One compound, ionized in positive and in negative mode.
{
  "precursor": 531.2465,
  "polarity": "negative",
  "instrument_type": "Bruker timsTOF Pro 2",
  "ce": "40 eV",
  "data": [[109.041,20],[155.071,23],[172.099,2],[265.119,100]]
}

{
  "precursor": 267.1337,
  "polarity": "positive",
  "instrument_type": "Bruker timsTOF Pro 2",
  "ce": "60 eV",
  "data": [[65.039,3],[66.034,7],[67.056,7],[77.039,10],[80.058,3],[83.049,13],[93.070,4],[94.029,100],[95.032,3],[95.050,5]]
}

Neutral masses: 266.1269 from 531.2465 as [2M-H]-; 266.1264 from 267.1337 as [M+H]+.
1. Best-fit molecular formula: C13H18N2O4
2. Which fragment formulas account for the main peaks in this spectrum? from the [2M-H]- precursor, 265.119 C13H17N2O4-, 155.071 C8H11O3-, 109.041 C5H5N2O-
3. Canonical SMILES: O=C(NCC(C(=O)O)C1CCOCC1)c1ccc[nH]1
4. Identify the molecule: 2-(oxan-4-yl)-3-[(1H-pyrrol-2-yl)formamido]propanoic acid
